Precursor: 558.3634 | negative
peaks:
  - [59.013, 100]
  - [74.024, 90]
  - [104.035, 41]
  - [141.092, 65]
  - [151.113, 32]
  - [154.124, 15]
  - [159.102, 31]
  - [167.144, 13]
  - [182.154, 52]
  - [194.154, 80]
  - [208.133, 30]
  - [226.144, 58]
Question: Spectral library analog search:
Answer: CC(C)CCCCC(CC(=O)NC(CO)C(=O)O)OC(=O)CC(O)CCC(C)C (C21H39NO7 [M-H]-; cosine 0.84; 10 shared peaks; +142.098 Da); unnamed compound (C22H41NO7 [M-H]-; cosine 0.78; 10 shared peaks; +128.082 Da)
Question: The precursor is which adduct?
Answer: [M-H]-
Question: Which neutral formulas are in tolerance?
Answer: C26H50F5N5S (-0.1 ppm), C29H53NO9 (-2.4 ppm), C27H54N5O3PS (+3.9 ppm); 60 CHNOPSFCl formulas within 5 ppm
Question: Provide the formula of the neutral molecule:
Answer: C29H53NO9
Question: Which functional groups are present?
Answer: carboxylic acid, ester, amide, alcohol
Question: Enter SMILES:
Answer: CC(C)CCCCC(CC(=O)NC(CO)C(=O)O)OC(=O)CC(CCC(C)C)OC(=O)CC(O)CCC(C)C
Question: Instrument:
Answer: Orbitrap ID-X
Question: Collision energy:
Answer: NCE 60
